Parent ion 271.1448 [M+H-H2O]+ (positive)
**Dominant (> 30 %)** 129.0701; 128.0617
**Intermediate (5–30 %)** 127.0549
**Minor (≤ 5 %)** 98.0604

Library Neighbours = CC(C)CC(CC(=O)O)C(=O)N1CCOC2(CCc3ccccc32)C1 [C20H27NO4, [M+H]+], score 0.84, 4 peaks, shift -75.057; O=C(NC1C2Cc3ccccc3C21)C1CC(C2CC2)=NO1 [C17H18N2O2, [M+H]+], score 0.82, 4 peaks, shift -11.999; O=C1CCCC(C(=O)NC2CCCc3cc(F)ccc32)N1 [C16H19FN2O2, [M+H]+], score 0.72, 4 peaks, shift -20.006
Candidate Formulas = C16H20N2O3 (+2.4 ppm), C13H24ClF3O (+4.5 ppm), C11H21ClN6O (+5.4 ppm), C10H21N6O2P (+6.0 ppm); 20 CHNOPSFCl formulas within 10 ppm
Formula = C16H20N2O3
Fragments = 129.0701 C10H9+, 128.0617 C10H8+, 127.0549 C10H7+, 98.0604 C5H8NO+
Rdbe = 8
Smiles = CN1C(=O)CCC1C(=O)NCC1(O)Cc2ccccc2C1
Instrument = Bruker timsTOF Pro 2
Collision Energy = 40 eV
Ccs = 174.4
